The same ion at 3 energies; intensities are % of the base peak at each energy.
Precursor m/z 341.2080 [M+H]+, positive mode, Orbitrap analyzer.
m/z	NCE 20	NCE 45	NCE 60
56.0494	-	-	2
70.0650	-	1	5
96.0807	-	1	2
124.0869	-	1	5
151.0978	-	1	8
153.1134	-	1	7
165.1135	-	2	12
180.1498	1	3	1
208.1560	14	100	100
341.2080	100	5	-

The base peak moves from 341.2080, C18H25N6O+, at the lowest energy to 208.1560, C10H18N5+, at the highest.
{"fragments": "208.1560 C10H18N5+, 165.1135 C8H13N4+", "formula": "C18H24N6O", "smiles": "Cc1cccc(NC(=O)N2CCN(c3cnnc(N(C)C)c3)CC2)c1"}
